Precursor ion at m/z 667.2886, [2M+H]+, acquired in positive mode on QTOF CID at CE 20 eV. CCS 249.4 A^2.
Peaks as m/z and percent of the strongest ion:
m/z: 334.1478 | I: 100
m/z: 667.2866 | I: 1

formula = C16H17F2N5O
precursor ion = C32H35F4N10O2+
